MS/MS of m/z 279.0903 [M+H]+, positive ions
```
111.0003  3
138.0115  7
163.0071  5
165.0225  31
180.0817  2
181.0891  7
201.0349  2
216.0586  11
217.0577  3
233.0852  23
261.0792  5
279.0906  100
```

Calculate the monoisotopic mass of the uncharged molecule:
278.0822
Formulas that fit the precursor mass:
C6H13F3N4O5 (-2.8 ppm), C14H15ClN2O2 (+2.9 ppm), C11H19Cl2F3 (+5.2 ppm), C10H19N2O3PS (-8.5 ppm), C15H10N4O2 (+9.5 ppm); 37 CHNOPSFCl formulas within 10 ppm
Identify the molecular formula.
C14H15ClN2O2
For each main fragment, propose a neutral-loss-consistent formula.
233.0852 C13H14ClN2+; 216.0586 C13H11ClN+; 181.0891 C13H11N+; 165.0225 C8H6ClN2+; 138.0115 C7H5ClN+
Neutral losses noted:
CH2O2 (formic acid (or H2O + CO)) to 233.0852
Putative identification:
1-(4-chloro-2-cyanophenyl)-4-methylpiperidine-4-carboxylic acid
Structure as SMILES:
CC1(C(=O)O)CCN(c2ccc(Cl)cc2C#N)CC1
Instrument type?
Bruker timsTOF Pro 2
Collision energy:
20/40/60 eV combined
